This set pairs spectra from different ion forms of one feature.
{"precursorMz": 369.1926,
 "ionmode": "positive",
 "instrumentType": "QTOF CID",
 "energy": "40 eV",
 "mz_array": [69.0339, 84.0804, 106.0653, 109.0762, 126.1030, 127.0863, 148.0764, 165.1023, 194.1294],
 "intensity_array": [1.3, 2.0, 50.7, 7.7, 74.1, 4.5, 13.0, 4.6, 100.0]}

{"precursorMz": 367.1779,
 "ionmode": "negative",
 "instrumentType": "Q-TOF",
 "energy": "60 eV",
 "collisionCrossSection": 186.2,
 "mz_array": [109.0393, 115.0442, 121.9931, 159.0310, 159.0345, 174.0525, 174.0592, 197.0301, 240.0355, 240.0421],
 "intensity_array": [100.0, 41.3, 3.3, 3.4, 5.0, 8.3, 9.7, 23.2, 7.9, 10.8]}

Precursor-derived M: 368.1853 from 369.1926 as [M+H]+; 368.1852 from 367.1779 as [M-H]-.
formula: C20H24N4O3
fragments: from the [M-H]- precursor, 174.0592 C10H8NO2-, 159.0345 C9H5NO2-, 115.0442 C8H5N-
smiles: CC(=O)Nc1ccc(CC(=O)N2CCCC(c3noc(C4CC4)n3)C2)cc1
name: N-(4-{2-[3-(5-cyclopropyl-1,2,4-oxadiazol-3-yl)piperidin-1-yl]-2-oxoethyl}phenyl)acetamide
